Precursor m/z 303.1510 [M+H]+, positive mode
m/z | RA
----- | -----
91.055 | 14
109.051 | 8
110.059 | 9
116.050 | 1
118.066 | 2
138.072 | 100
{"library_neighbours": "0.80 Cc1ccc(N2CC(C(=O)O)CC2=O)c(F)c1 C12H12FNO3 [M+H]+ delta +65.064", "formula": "C17H19FN2O2", "fragments": "138.072 C8H9FN+, 110.059 C6H8NO+, 109.051 C6H7NO+, 91.055 C7H7+", "smiles": "CCOc1ccccc1NC(=O)CNc1ccc(C)cc1F", "instrument": "Bruker timsTOF Pro 2", "collision_energy": "40 eV", "ccs": "172.7"}
